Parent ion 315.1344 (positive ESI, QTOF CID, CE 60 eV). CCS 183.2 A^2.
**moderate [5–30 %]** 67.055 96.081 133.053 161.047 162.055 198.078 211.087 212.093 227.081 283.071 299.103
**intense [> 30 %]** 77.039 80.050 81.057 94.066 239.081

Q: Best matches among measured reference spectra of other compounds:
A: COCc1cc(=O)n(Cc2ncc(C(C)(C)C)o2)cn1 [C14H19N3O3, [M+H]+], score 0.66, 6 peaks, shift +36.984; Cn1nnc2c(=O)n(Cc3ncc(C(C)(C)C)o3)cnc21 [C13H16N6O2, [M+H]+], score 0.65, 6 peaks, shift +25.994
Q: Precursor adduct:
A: [M+H]+
Q: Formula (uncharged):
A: C17H18N2O4
Q: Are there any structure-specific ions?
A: 77.039 = phenyl
Q: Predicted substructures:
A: carboxylic acid, phenol, methoxy, benzene ring, pyrimidine
Q: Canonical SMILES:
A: C(=Cc1ccc(OC)c(O)c1)c1ncc(C(=O)O)c(C(C)C)n1
Q: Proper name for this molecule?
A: 2-[2-(3-hydroxy-4-methoxyphenyl)ethenyl]-4-(propan-2-yl)pyrimidine-5-carboxylic acid
